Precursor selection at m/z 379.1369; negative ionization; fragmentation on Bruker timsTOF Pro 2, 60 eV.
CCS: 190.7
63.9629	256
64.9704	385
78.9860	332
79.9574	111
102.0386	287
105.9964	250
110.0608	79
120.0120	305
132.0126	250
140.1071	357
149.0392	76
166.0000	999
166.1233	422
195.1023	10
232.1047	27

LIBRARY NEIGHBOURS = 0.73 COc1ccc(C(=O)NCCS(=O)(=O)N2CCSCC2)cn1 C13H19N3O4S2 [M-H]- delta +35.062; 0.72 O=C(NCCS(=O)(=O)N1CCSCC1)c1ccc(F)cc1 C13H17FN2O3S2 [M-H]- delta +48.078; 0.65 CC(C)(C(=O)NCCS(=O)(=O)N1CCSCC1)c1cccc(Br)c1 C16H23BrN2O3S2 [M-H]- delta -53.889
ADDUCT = [M+HCOO]-
FORMULA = C14H26N2O3S2
FRAGMENTS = 166.1233 C10H16NO-, 166.0000 C4H8NO2S2-, 140.1071 C8H14NO-, 78.9860 CH3O2S-, 64.9704 HO2S-
GROUPS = amide, sulfonamide, thioether
SMILES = CC1(C)CC(CC(=O)NCCS(=O)(=O)N2CCSCC2)C1
